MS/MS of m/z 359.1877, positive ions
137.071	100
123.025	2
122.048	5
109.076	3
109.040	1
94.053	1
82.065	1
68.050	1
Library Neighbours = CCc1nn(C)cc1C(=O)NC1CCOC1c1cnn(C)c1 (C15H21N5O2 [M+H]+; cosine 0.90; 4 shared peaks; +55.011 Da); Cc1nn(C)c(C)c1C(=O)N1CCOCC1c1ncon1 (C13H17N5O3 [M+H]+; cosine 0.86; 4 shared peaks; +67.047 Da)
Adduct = [M+H]+
Candidate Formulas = C19H23FN4O2 (-0.2 ppm), C18H30O5S (-2.7 ppm), C14H26F4N4S (-2.8 ppm); 31 CHNOPSFCl formulas within 5 ppm
Formula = C19H23FN4O2
Fragments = 137.071 C7H9N2O+, 122.048 C6H6N2O+
Rdbe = 10
Smiles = CCc1c(C(=O)N2CCCN(C(=O)c3ccc(F)cc3)CC2)cnn1C
Instrument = Orbitrap ID-X
Collision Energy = NCE 60
